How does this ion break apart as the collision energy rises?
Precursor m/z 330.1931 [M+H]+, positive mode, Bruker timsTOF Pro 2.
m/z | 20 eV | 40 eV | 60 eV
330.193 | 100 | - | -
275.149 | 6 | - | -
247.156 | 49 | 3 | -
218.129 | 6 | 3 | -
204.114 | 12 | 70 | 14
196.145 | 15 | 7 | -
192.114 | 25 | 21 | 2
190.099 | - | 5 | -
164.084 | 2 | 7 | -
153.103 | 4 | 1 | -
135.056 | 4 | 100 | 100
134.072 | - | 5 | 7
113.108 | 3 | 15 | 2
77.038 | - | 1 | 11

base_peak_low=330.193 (C17H24N5O2+); base_peak_high=135.056 (C7H7N2O+)
Fragmentation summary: 247.156 C13H19N4O+; 204.114 C11H14N3O+; 196.145 C10H18N3O+; 192.114 C10H14N3O+; 135.056 C7H7N2O+; 113.108 C6H13N2+. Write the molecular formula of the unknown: C17H23N5O2. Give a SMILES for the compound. C#CCNC(=O)CN1CCCN(C(=O)c2n[nH]c3c2CCC3)CC1.
